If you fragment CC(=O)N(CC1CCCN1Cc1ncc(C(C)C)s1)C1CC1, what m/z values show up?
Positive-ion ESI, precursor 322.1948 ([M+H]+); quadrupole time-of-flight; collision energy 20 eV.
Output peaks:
mass/charge: 84.0803,126.0916,140.0531,183.1493,195.1490,322.1955
RelativeIntensity: 2.2,100.0,12.6,3.9,5.1,37.5
label: C5H10N+,C7H12NO+,C7H10NS+,C10H19N2O+,C11H19N2O+,C17H28N3OS+
Collision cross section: 176.3
